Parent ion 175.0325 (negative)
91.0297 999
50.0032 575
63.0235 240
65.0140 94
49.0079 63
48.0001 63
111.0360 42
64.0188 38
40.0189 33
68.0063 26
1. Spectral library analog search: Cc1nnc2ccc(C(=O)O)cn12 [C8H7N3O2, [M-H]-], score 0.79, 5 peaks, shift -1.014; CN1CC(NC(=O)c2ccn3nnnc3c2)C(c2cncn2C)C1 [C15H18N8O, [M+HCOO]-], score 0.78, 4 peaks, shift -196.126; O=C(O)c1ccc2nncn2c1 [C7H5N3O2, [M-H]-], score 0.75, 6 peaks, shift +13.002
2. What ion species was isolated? [M-H]-
3. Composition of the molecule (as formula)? C6H6F2N2O2
4. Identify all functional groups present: carboxylic acid, pyrazole
5. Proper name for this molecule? 3-(DIFLUOROMETHYL)-1-METHYL-1H-PYRAZOLE-4-CARBOXYLIC ACID
6. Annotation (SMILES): Cn1cc(C(=O)O)c(C(F)F)n1
7. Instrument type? Orbitrap ID-X
8. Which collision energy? 60% (normalized)
